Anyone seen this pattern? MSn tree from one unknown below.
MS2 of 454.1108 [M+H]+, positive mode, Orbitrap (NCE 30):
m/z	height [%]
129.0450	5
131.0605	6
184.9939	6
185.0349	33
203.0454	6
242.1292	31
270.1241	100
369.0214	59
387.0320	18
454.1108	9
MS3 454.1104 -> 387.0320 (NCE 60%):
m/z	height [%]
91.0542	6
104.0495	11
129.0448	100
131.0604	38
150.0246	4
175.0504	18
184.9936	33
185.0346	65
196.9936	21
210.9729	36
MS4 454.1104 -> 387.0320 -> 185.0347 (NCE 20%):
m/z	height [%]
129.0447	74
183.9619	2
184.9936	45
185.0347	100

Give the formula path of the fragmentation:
C22H21ClN5O2S+ -(C2H11O2)-> C20H10ClN5S+
1. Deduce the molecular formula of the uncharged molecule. C22H20ClN5O2S
2. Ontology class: Benzopyrazoles / Indazoles
3. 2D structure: O=C(Cn1nc(C(=O)N2CCCCC2)c2ccccc21)Nc1nc2ccc(Cl)cc2s1
4. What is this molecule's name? N~1~-(6-CHLORO-1,3-BENZOTHIAZOL-2-YL)-2-[3-(PIPERIDINOCARBONYL)-1H-INDAZOL-1-YL]ACETAMIDE
